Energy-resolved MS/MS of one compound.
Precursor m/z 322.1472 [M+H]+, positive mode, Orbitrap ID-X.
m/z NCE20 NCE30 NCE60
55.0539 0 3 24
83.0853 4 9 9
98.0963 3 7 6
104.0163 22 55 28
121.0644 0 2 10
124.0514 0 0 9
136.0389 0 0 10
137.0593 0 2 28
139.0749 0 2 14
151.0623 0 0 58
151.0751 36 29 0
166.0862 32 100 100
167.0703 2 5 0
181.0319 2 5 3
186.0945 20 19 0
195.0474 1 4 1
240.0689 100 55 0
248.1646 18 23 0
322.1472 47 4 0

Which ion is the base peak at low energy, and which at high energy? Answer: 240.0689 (C11H14NO3S+) and 166.0862 (C9H12NO2+), respectively.
Peak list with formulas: 248.1646 C15H22NO2+, 240.0689 C11H14NO3S+, 186.0945 C9H16NOS+, 166.0862 C9H12NO2+, 151.0751 C9H11O2+, 139.0749 C8H11O2+, 137.0593 C8H9O2+, 104.0163 C3H6NOS+
Empirical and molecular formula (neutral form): C17H23NO3S
Compound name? 3-cyclohexyl-2-(2,5-dimethoxyphenyl)-1,3-thiazolidin-4-one
Translate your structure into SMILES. C1CCCCC1N1C(=O)CSC1c1cc(OC)ccc1OC
